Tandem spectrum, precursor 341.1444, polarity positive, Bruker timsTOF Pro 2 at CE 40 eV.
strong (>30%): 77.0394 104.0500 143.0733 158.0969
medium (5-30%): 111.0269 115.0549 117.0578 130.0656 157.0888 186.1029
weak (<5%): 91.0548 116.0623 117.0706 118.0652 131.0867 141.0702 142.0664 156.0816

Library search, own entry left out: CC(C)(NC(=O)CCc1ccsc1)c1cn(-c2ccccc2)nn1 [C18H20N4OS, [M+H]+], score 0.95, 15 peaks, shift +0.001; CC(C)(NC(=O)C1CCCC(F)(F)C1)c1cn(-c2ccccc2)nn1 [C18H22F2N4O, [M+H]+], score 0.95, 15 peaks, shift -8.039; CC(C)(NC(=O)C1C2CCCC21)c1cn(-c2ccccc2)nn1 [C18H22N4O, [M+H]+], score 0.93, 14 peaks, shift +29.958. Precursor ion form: [M+H]+. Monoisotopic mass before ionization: 340.1358. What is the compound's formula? C18H20N4OS. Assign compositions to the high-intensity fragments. 186.1029 C11H12N3+, 111.0269 C6H7S+, 77.0394 C6H5+. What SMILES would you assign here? CC(C(=O)NC(C)(C)c1cn(-c2ccccc2)nn1)c1cccs1.
